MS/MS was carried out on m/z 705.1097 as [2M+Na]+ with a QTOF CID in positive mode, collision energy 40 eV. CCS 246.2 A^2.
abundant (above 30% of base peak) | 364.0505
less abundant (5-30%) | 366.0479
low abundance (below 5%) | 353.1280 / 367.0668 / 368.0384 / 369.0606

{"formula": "C14H16ClN3O3S", "rdbe": "8"}
